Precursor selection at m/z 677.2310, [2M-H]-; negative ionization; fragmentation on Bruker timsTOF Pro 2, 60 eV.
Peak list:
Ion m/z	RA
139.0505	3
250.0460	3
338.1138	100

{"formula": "C16H16F3N3O2", "smiles": "Cn1nc(C(=O)N2CC(Cc3cccc(C(F)(F)F)c3)C2)cc1O"}
